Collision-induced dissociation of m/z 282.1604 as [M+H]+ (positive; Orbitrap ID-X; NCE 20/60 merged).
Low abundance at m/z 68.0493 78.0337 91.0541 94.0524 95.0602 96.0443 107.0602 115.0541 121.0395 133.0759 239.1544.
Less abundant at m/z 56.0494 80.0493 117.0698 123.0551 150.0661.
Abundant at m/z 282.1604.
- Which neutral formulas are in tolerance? C9H21ClFN7 (+0.1 ppm), C17H19N3O (+1.1 ppm), C14H20FN3O2 (-3.0 ppm), C9H23N5O3S (+3.4 ppm), C15H24NO2P (-4.8 ppm); 6 CHNOPSFCl formulas within 5 ppm
- Which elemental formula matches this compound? C17H19N3O
- Which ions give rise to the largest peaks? 123.0551 C6H7N2O+; 117.0698 C9H9+; 80.0493 C5H6N+
- Output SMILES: NC(=O)c1cnccc1N1CCC(c2ccccc2)CC1
